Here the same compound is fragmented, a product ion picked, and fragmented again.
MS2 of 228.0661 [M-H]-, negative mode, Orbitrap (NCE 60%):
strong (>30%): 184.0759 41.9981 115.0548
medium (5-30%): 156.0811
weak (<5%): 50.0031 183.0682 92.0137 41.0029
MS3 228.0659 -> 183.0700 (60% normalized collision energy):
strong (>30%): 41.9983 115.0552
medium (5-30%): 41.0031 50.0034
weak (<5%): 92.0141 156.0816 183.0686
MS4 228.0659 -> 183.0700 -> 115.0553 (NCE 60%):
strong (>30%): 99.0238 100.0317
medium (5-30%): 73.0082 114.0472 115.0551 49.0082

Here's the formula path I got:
C13H10NO3- -(CHO2)-> C12H9NO-
Question: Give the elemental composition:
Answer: C13H11NO3
Question: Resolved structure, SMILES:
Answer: Cc1cccc(-c2ccc(C(=O)O)c(=O)[nH]2)c1
Question: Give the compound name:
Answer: 6-(3-methylphenyl)-2-oxo-1,2-dihydropyridine-3-carboxylic acid
